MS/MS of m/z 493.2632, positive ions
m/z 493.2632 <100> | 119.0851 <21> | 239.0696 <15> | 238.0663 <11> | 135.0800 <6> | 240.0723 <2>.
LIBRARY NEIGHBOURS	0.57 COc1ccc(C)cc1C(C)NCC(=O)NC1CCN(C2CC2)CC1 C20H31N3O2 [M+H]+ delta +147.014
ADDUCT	[M+H]+
FORMULA	C28H36N4O2S
INSTRUMENT	Orbitrap ID-X
COLLISION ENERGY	20% (normalized)
